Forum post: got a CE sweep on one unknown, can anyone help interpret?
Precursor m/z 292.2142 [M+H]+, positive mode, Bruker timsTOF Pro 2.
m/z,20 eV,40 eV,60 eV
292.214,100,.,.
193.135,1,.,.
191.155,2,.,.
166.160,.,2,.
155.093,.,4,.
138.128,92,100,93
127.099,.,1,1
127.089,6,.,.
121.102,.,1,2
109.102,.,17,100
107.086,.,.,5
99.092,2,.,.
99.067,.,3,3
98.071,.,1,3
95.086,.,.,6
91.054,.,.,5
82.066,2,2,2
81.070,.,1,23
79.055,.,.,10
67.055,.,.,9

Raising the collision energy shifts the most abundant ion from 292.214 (C15H26N5O+) to 109.102 (C8H13+).
Exercise: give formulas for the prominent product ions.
138.128 C9H16N+; 109.102 C8H13+; 81.070 C6H9+; 79.055 C6H7+
Composition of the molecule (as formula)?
C15H25N5O
Propose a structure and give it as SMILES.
CCn1nncc1CNC(=O)C1NCCC2CCCCC21
